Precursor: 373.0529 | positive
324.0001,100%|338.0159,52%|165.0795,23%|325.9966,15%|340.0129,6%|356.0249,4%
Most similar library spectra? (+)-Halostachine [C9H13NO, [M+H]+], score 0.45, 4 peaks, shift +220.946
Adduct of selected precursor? [M+NH4]+
Neutral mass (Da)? 355.0184
Possible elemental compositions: C14H13NO6S2 (+1.8 ppm), C15H3F6N3O (+2.9 ppm), C14H14Cl2F3NS (+4.1 ppm), C10H13Cl2FN5O2P (+6.4 ppm); 132 CHNOPSFCl formulas within 10 ppm
Molecular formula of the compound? C14H13NO6S2
Write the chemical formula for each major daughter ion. 356.0249 C14H14NO6S2+, 338.0159 C14H12NO5S2+, 324.0001 C13H10NO5S2+
double_bond_equivalents: 9
Structure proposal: COC(=O)c1ccc(C)c(NS(=O)(=O)c2cc(C(=O)O)cs2)c1
Instrument: Bruker timsTOF Pro 2
Collision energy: 20 eV
CCS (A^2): 184.0
